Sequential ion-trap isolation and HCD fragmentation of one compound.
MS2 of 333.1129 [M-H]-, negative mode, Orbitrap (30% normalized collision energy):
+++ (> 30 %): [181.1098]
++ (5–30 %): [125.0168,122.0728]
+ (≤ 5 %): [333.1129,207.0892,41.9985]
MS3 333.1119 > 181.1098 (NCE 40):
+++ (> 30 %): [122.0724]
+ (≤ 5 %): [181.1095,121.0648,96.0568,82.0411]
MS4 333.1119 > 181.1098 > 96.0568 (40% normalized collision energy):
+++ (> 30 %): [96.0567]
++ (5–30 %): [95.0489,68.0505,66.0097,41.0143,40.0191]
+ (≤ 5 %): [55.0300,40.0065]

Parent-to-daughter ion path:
C16H18ClN4O2- -(C8H5ClO)-> C8H13N4O- -(C4H7NO)-> C4H6N3-
1. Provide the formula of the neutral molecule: C16H19ClN4O2
2. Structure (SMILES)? Cc1nc(C2CCC(CNC(=O)Cc3ccccc3Cl)O2)n[nH]1
